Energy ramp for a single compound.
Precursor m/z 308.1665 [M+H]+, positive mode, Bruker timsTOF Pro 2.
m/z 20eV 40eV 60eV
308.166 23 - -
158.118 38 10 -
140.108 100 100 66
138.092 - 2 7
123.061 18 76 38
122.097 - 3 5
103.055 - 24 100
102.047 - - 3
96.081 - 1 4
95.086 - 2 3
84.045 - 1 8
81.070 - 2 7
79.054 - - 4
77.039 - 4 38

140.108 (C8H14NO+) dominates at low energy and 103.055 (C8H7+) at high energy.
Q: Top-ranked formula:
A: C17H22FNO3
Q: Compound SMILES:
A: CC(C(=O)N1CCCCC1CCC(=O)O)c1ccccc1F
